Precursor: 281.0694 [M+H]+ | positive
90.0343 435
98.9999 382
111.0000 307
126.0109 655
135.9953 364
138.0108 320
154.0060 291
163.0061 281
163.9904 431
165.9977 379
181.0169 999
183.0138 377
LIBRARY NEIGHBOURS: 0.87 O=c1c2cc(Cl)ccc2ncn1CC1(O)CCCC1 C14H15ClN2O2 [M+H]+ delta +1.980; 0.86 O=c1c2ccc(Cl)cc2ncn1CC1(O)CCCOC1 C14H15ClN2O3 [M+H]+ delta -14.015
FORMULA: C13H13ClN2O3
FRAGMENTS: 181.0169 C8H6ClN2O+, 163.9904 C8H3ClNO+, 163.0061 C8H4ClN2+
GROUPS: ester, benzene ring, pyrimidine, aryl chloride
SMILES: CC(C)OC(=O)Cn1cnc2ccc(Cl)cc2c1=O
NAME: propan-2-yl 2-(6-chloro-4-oxo-3,4-dihydroquinazolin-3-yl)acetate
INSTRUMENT: Bruker timsTOF Pro 2
COLLISION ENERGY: 60 eV
CCS: 165.3
